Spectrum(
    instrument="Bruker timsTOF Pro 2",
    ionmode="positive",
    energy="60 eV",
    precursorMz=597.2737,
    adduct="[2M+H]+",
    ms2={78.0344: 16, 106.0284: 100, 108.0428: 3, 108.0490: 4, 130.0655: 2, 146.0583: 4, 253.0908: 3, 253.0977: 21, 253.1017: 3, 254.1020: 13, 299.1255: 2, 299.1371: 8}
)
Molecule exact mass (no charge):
298.1317
So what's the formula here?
C17H18N2O3
Which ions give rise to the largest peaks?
299.1371 C17H19N2O3+; 253.0977 C15H13N2O2+; 146.0583 C9H8NO+; 106.0284 C6H4NO+; 78.0344 C5H4N+
Functional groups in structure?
ester; amide; benzene ring; pyridine
Any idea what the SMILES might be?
CCOC(=O)c1ccccc1N(CC)C(=O)c1cccnc1
